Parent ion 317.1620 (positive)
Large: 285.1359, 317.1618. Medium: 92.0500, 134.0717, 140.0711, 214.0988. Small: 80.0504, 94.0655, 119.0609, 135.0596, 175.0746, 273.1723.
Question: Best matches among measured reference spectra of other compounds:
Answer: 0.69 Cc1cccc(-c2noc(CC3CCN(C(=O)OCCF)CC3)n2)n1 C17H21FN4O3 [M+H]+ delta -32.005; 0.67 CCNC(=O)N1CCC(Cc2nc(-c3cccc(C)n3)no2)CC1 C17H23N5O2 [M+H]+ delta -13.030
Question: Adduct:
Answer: [M+H]+
Question: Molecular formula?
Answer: C16H20N4O3
Question: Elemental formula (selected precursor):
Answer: C16H21N4O3+
Question: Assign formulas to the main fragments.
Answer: 285.1359 C15H17N4O2+; 214.0988 C12H12N3O+; 140.0711 C7H10NO2+; 134.0717 C7H8N3+; 92.0500 C6H6N+
Question: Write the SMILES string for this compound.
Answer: COC(=O)N1CCC(Cc2nc(-c3cccc(C)n3)no2)CC1
Question: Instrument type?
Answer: Bruker timsTOF Pro 2
Question: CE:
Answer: 20/40/60 eV combined
